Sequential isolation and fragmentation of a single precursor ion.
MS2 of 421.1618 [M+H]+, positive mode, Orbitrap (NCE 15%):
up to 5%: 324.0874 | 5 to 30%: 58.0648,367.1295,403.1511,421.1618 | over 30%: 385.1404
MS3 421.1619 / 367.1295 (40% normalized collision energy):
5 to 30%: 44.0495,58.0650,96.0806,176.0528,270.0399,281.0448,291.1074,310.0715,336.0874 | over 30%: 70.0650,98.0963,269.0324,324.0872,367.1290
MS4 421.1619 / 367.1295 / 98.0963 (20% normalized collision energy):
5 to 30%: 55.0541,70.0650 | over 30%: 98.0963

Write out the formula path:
C21H29N2O3S2+, minus H6O3 gives C21H23N2S2+, minus C15H11NS2 gives C6H12N+
1. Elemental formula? C21H28N2O3S2
2. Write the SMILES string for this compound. CN1CCC(O)(c2ccsc2C(=O)c2sccc2C2(O)CCN(C)CC2)CC1
